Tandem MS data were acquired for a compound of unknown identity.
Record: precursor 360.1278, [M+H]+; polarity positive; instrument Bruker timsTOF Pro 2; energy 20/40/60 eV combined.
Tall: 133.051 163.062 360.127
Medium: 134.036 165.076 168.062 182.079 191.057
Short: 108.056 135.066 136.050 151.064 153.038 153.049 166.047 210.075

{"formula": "C17H15F2N5O2", "smiles": "Cn1ncc2c(=O)n(CC(=O)N3CCc4c(F)ccc(F)c4C3)cnc21"}
